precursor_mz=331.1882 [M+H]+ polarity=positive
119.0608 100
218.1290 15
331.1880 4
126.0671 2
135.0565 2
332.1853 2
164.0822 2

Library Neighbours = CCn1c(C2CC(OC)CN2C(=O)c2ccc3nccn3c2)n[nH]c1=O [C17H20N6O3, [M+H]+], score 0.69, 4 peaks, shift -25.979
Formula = C16H22N6O2
Fragments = 218.1290 C12H16N3O+, 119.0608 C7H7N2+
Smiles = O(C)C1CC(c2n[nH]c(=O)n2CC)N(Cc2cc(C#N)n(C)c2)C1
Instrument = Bruker timsTOF Pro 2
Collision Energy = 20 eV
Ccs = 183.3
